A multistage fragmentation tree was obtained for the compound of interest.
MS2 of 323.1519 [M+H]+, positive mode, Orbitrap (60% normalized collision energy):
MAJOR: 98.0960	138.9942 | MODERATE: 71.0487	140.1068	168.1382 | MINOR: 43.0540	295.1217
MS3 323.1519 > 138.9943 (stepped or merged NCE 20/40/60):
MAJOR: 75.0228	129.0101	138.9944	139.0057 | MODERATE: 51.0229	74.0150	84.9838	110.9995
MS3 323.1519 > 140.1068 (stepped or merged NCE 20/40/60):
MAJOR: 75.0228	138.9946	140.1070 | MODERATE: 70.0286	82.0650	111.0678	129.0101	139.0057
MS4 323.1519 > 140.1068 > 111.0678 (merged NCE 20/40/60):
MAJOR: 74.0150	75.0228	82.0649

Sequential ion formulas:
C17H24ClN2O2+ -(C10H20N2O)-> C7H4ClO+
C17H24ClN2O2+ -(C9H10ClNO)-> C8H14NO+ -(C2H5)-> C6H9NO+
Question: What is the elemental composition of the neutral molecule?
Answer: C17H23ClN2O2
Question: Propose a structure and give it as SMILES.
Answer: O=C(NCC1CCN(C2CCOC2)CC1)c1ccccc1Cl
